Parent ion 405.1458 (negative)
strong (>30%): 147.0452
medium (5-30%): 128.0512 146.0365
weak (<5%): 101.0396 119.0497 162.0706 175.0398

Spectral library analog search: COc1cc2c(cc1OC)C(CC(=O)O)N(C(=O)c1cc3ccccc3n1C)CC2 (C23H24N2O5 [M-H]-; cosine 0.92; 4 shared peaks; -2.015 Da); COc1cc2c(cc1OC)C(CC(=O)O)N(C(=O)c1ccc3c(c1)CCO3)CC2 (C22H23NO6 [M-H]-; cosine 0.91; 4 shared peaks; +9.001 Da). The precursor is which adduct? [M-H]-. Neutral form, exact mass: 406.1529. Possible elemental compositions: C23H22N2O5 (+0.5 ppm), C16H22N8O3S (-1.2 ppm), C15H29ClF2N2O4S (+6.4 ppm); 159 CHNOPSFCl formulas within 10 ppm. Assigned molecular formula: C23H22N2O5. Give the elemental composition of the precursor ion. C23H21N2O5-. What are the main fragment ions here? 147.0452 C9H7O2-; 146.0365 C9H6O2-; 128.0512 C9H6N-. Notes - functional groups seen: carboxylic acid; amide; methoxy; benzene ring; pyridine. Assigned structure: COc1cc2c(cc1OC)C(CC(=O)O)N(C(=O)c1cncc3ccccc13)CC2. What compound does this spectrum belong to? 2-[2-(isoquinoline-4-carbonyl)-6,7-dimethoxy-1,2,3,4-tetrahydroisoquinolin-1-yl]acetic acid. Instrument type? Bruker timsTOF Pro 2. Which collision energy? 60 eV. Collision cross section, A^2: 199.6.
